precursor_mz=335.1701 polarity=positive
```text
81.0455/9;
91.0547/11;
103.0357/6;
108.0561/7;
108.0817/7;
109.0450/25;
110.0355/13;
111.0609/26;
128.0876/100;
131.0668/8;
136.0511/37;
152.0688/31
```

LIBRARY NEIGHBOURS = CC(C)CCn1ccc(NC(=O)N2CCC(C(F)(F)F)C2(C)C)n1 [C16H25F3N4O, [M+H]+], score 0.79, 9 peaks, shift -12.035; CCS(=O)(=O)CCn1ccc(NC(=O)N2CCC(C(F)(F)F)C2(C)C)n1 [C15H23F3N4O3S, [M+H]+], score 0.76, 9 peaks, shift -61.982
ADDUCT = [M+H]+
FORMULA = C14H21F3N4O2
RDBE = 5
SMILES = c1(NC(=O)N2CCC(C(F)(F)F)C2(C)C)ccn(CCOC)n1
INSTRUMENT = Bruker timsTOF Pro 2
COLLISION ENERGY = 60 eV
